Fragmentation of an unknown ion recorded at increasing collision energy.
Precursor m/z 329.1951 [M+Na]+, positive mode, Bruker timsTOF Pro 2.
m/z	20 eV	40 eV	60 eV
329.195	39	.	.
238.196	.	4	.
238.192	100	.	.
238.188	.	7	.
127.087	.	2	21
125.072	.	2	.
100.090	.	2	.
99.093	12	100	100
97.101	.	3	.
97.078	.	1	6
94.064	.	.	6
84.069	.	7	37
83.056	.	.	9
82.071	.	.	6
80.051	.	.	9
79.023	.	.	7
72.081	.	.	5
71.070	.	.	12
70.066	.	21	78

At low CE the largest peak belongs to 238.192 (C13H24N3O+); by high CE, 99.093 (C5H11N2+) is largest.
1. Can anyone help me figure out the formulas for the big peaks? 238.192 C13H24N3O+, 127.087 C6H11N2O+, 99.093 C5H11N2+, 84.069 C4H8N2+, 70.066 C4H8N+
2. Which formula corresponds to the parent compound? C16H26N4O2
3. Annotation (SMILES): CC1(CNC(=O)N2CCN(Cc3ccon3)CC2)CCCC1
